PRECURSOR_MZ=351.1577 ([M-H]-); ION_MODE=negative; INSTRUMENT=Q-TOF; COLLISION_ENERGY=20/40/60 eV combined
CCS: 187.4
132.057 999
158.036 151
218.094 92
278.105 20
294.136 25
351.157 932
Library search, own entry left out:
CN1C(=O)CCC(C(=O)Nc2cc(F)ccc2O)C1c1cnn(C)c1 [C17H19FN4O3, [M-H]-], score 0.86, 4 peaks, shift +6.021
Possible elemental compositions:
C20H23F3O2 (-0.1 ppm), C18H20N6O2 (+0.6 ppm), C16H29ClO6 (-0.8 ppm), C10H24N8O4S (+2.4 ppm), C10H25ClN10S (-6.6 ppm); 59 CHNOPSFCl formulas within 10 ppm
Molecular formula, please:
C18H20N6O2
PRECURSOR_FORMULA:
C18H19N6O2-
Assign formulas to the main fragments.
218.094 C11H12N3O2-, 158.036 C8H4N3O-, 132.057 C7H6N3-
Groups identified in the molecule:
amide, lactam, benzene ring, imidazole, pyrazole
Which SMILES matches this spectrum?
CN1C(=O)CCC(C(=O)Nc2nc3ccccc3[nH]2)C1c1ccnn1C
